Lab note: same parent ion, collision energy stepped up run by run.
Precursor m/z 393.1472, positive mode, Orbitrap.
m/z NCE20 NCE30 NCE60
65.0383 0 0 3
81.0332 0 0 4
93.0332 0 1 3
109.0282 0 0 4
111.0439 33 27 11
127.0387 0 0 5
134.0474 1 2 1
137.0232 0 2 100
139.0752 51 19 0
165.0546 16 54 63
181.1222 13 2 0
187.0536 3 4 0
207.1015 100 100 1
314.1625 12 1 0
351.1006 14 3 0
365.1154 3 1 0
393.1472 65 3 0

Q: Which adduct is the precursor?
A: [M+H]+
Q: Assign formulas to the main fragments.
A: 351.1006 C16H19N2O5S+, 314.1625 C18H22N2O3+, 207.1015 C12H15O3+, 181.1222 C11H17O2+, 165.0546 C9H9O3+, 139.0752 C8H11O2+
Q: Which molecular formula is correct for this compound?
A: C19H24N2O5S
Q: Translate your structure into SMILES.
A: CCCOc1ccc(C(=O)Nc2cccc(NS(C)(=O)=O)c2)cc1OCC
